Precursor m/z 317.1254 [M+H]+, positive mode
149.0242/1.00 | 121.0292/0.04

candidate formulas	C18H15F3N2 (-1.9 ppm), C15H16N4O4 (+3.1 ppm), C11H21FO9 (+3.7 ppm), C12H20ClF3N2O2 (+5.0 ppm), C12H26ClO5P (-8.0 ppm); 51 CHNOPSFCl formulas within 10 ppm
formula	C15H16N4O4
precursor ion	C15H17N4O4+
fragments	149.0242 C8H5O3+, 121.0292 C7H5O2+
smiles	Cn1ncnc1C1COCCN1C(=O)c1cccc2c1OCO2
instrument	Bruker timsTOF Pro 2
collision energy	40 eV
ccs	168.8
